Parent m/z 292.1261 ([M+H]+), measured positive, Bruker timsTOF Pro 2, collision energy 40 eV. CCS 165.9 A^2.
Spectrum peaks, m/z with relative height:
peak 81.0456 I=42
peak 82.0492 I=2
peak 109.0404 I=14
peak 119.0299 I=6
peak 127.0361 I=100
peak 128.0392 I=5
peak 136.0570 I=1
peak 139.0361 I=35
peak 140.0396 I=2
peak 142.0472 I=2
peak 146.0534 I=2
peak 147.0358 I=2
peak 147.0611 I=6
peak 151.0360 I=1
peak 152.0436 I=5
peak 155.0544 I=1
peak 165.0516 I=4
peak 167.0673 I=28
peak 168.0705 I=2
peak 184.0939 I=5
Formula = C15H15F2N3O
Groups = amide; benzene ring; pyrazole; aryl fluoride
Smiles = C1CC1(CNC(=O)Cc1ccn[nH]1)c1ccc(F)cc1F
Name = N-{[1-(2,4-difluorophenyl)cyclopropyl]methyl}-2-(1H-pyrazol-5-yl)acetamide
